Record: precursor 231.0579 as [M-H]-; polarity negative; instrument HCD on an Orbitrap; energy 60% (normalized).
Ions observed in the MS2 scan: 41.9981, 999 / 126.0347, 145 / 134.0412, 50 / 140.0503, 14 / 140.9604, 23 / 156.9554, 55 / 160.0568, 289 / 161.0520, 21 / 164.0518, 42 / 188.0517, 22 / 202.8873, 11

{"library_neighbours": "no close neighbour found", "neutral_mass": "232.0648", "formula": "C12H9FN2O2", "class": "Indoles and derivatives / Indoles", "smiles": "O=C1CC(c2c[nH]c3ccc(F)cc23)C(=O)N1"}
